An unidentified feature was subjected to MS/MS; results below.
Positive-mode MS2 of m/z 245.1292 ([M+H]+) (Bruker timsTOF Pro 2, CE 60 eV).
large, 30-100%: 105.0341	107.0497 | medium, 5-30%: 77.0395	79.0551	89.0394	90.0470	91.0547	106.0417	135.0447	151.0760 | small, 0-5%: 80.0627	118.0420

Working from [M+H]+: M = 245.1292 - 1.0073 = 244.1219 Da.
Within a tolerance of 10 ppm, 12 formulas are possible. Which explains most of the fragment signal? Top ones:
C11H17FN2O3 -1.6 ppm, 57%
C14H16N2O2 +3.1 ppm, 84%
C12H21O3P -3.7 ppm, 57%
C7H13FN8O +9.4 ppm, 73%
Top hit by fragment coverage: C14H16N2O2 [+3.1 ppm, RDBE 8]
Going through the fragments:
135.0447 C8H7O2+, loss of C6H10N2
107.0497 C7H7O+, loss of C7H10N2O; hydroxybenzyl
106.0417 C7H6O+, loss of C7H11N2O
105.0341 C7H5O+, loss of C7H12N2O
89.0394 C7H5+, loss of C7H12N2O2
79.0551 C6H7+, loss of C8H10N2O2
77.0395 C6H5+, loss of C8H12N2O2; phenyl
Substructures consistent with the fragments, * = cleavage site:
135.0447 *c1ccc(OC)c(OC)c1
Formula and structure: C14H16N2O2; O(C)c1cc(CNc2cccnc2)ccc1OC
